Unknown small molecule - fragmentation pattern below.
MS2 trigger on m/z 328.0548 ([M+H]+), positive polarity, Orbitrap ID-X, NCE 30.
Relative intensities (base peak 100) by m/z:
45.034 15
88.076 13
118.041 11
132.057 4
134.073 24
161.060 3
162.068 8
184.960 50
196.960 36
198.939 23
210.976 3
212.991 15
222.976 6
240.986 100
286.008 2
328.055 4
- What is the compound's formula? C14H18BrNO3
- Elucidated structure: CCCOc1ccc(Br)cc1C(=O)N1CCOCC1
